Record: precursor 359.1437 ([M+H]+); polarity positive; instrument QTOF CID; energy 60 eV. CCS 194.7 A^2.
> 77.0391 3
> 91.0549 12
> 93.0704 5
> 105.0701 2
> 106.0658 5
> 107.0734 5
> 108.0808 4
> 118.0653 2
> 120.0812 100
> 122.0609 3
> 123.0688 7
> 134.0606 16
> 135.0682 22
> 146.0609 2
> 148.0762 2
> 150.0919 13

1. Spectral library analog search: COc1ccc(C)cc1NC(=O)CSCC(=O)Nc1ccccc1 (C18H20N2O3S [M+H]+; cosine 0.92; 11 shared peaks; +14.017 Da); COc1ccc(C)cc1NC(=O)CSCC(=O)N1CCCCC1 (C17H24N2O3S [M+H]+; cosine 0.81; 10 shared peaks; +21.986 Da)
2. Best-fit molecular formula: C19H22N2O3S
3. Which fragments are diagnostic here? 77.0391 = phenyl
4. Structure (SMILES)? C(SCC(=O)Nc1ccc(C)cc1)C(=O)Nc1cc(C)ccc1OC
